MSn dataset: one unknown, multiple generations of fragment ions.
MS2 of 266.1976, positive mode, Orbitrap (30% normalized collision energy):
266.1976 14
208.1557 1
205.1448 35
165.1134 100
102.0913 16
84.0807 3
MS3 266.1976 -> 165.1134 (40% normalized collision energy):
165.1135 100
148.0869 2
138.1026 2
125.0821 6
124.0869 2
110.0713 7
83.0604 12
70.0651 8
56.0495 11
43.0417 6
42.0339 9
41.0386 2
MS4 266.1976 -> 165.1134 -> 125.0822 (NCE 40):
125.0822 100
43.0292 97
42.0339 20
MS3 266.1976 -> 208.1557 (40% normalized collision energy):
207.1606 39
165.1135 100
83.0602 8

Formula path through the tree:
C13H24N5O+ -(C5H11NO)-> C8H13N4+ -(C3H4)-> C5H9N4+
C13H24N5O+ -(C3H6O)-> C10H18N5+
1. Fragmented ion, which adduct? [M+H]+
2. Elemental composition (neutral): C13H23N5O
3. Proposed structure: Cc1nnc(N2CC(C)N(CCO)C(C)C2)nc1C
4. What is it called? 2-[(2R,6S)-4-(5,6-dimethyl-1,2,4-triazin-3-yl)-2,6-dimethylpiperazin-1-yl]ethan-1-ol
